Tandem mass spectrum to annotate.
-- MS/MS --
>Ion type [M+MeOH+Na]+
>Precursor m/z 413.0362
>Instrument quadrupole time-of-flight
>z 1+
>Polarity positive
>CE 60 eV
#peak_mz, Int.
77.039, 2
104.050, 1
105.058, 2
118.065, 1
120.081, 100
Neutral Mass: 358.0213
Precursor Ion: C15H19ClN2NaO4S2+
Fragments: 120.081 C8H10N+
Diagnostic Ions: 77.039 = phenyl
Formula: C14H15ClN2O3S2
Rdbe: 8
Groups: amide, sulfonamide, benzene ring, thiophene, aryl chloride
Smiles: Cc1cc(S(N)(=O)=O)sc1C(=O)NCCc1ccc(Cl)cc1
